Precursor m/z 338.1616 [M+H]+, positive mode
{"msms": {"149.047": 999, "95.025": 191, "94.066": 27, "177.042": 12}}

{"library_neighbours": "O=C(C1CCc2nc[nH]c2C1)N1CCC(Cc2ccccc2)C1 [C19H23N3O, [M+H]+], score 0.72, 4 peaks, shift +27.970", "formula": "C18H19N5O2", "fragments": "149.047 C6H5N4O+", "smiles": "O=C(Cn1ncn2nccc2c1=O)N(c1ccccc1)C1CCCC1", "instrument": "Bruker timsTOF Pro 2", "collision_energy": "40 eV", "ccs": "178.3"}
